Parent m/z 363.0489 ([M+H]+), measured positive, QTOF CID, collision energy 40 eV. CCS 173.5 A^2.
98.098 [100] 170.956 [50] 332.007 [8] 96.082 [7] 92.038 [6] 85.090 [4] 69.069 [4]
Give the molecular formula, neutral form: C12H19BrN4O2S
Peak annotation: 332.007 C11H15BrN3O2S+; 170.956 C5H4BrN2+; 98.098 C6H12N+; 96.082 C6H10N+; 92.038 C5H4N2+
Report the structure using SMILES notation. CNCC1CCN(S(=O)(=O)c2cc(Br)cnc2N)CC1
